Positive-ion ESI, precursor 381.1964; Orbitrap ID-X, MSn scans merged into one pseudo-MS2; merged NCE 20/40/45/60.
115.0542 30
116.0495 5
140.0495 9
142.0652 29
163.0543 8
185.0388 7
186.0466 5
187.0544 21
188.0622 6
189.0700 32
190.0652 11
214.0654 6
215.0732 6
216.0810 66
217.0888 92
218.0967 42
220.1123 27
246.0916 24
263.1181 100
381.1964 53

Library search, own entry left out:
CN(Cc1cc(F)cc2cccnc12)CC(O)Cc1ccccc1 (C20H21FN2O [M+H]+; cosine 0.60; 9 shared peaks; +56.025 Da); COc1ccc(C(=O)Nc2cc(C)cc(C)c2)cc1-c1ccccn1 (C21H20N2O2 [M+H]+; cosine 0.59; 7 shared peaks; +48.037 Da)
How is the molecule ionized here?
[M+H]+
What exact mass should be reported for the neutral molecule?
380.1889
Formula:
C26H24N2O
Assigned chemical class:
Quinolines and derivatives / Phenylquinolines
Structural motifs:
amide; benzene ring; pyridine
Molecular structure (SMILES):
Cc1c(-c2ccccc2)nc2ccccc2c1C(=O)NC(CC)c1ccccc1
